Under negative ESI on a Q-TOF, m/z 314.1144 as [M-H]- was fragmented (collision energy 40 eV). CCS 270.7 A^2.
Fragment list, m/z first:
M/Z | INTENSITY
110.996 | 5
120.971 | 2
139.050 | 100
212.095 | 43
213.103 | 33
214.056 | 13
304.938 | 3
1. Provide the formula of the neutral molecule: C16H17N3O4
2. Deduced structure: Cc1cc(C)cc(C(NC(=O)c2ccc(=O)n(C)n2)C(=O)O)c1
